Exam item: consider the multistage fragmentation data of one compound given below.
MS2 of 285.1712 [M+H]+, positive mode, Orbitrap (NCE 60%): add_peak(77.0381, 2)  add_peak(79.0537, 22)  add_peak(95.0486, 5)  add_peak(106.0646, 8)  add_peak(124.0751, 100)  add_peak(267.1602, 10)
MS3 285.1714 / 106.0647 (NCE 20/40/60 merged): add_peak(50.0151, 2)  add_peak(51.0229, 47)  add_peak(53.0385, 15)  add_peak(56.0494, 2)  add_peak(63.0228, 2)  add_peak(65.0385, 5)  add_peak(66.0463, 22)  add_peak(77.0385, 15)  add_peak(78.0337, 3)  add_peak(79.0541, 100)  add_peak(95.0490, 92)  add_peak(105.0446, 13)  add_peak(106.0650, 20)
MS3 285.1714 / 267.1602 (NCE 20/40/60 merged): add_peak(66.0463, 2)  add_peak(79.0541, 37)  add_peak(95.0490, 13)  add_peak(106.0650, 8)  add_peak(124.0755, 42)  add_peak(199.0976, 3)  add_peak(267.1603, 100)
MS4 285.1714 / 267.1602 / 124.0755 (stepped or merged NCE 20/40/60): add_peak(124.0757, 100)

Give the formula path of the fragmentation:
C16H21N4O+, minus C9H13N3O gives C7H8N+
C16H21N4O+, minus H2O gives C16H19N4+
1. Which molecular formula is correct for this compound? C16H20N4O
2. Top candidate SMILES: CCc1ccnc(C(=O)Nc2cc(C3CCCC3)[nH]n2)c1
